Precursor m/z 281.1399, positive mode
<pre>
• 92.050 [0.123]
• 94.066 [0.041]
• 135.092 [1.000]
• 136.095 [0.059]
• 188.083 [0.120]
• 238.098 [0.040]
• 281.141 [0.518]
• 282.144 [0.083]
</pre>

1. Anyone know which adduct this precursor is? [M+H]+
2. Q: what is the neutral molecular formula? C16H16N4O
3. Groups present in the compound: tertiary amine; benzene ring; pyridine; pyrimidine
4. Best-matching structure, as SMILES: CN(Cc1cccnc1)Cc1nc2ccccc2c(=O)[nH]1
5. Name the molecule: 2-({methyl[(pyridin-3-yl)methyl]amino}methyl)-3,4-dihydroquinazolin-4-one
6. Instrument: Bruker timsTOF Pro 2
7. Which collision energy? 20 eV
8. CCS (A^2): 161.0
